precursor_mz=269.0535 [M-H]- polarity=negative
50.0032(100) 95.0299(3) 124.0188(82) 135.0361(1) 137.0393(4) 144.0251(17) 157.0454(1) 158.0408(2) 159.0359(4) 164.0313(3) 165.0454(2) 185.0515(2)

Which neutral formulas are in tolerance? C10H14N4OS2 (-0.5 ppm), C11H20Cl2OS (-1.5 ppm), C10H6N8O2 (-2.2 ppm), C9H10N4O6 (+2.7 ppm), C12H9F3N2O2 (-3.1 ppm); 17 CHNOPSFCl formulas within 5 ppm. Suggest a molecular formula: C12H9F3N2O2. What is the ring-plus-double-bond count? 8. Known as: 5-(difluoromethyl)-1-(3-fluorophenyl)-3-methyl-1H-pyrazole-4-carboxylic acid. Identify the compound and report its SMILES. Cc1nn(-c2cccc(F)c2)c(C(F)F)c1C(=O)O. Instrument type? Orbitrap ID-X. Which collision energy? NCE 60%.
